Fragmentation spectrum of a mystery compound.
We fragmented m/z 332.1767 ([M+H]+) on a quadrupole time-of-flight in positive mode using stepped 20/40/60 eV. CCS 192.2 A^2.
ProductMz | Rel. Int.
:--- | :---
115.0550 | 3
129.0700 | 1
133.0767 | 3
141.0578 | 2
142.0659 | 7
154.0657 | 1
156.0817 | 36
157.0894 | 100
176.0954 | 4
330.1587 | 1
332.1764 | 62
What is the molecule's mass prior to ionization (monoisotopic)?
331.1685
Parent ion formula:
C21H22N3O+
For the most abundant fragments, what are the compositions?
176.0954 C10H12N2O+; 157.0894 C11H11N+; 156.0817 C11H10N+; 142.0659 C10H8N+; 115.0550 C9H7+
Any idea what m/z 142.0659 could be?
C10H8N+
Determine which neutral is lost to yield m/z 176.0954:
C11H10N
Candidate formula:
C21H21N3O
Rings/DBs:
13
Substructure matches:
lactam, aniline nitrogen, benzene ring, pyridine
Which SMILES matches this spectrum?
Cc1ccc2cc(CNc3ccc4c(c3)CCC(=O)N4C)ccc2n1
